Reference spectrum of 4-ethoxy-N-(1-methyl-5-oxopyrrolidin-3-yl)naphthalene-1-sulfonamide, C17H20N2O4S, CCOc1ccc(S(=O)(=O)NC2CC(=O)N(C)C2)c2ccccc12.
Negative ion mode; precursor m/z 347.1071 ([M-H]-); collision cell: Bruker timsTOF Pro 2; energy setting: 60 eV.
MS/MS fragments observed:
(111.0564, 100)[C5H7N2O-] (142.0423, 98)[C10H6O-] (168.0449, 41) (143.0500, 38)[C10H7O-] (96.0322, 18) (158.0370, 16) (114.0480, 8)[C9H6-] (170.0624, 7) (212.0720, 4) (157.0531, 4) (189.0006, 4)[C10H5O2S-] (109.0379, 2)
Collision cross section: 185.3
